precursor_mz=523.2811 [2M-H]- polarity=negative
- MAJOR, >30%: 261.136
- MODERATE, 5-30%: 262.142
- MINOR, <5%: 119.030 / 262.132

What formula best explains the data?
C13H18N4O2
What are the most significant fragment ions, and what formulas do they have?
261.136 C13H17N4O2-
Instrument:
Bruker timsTOF Pro 2
Collision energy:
20 eV
